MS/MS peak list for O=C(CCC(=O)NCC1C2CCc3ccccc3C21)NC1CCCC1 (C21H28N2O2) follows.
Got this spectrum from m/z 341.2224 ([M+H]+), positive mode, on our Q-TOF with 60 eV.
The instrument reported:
72.0449 (4)(C3H6NO+) 82.0288 (4)(C4H4NO+) 91.0546 (9)(C7H7+) 100.0397 (18)(C4H6NO2+) 115.0545 (45)(C9H7+)
116.0624 (20)(C9H8+) 127.0546 (13)(C10H7+) 128.0626 (45)(C10H8+) 129.0703 (100)(C10H9+) 141.0706 (11)(C11H9+)
142.0781 (25)(C11H10+) 155.0863 (2)(C12H11+) 157.1017 (6)(C12H13+)
CCS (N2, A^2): 198.7
